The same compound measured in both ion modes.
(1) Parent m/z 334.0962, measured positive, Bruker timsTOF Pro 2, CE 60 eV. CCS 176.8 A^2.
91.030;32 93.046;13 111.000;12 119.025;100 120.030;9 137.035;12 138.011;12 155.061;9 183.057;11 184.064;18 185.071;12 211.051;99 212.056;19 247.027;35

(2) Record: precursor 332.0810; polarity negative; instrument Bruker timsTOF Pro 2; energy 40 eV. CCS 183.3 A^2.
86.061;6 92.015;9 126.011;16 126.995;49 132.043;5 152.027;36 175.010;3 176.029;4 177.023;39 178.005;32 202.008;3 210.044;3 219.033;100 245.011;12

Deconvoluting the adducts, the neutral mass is 333.0889 from 334.0962 as [M+H]+, 333.0883 from 332.0810 as [M-H]-.
FORMULA	C16H16ClN3O3
FRAGMENTS	from the [M-H]- precursor, 245.011 C12H6ClN2O2-, 219.033 C11H8ClN2O-, 126.995 C6H4ClO-, 92.015 C5H2NO-, 86.061 C4H8NO-
SMILES	Clc1ccccc1Oc1cc(NC(=O)N2CCC2CO)ccn1
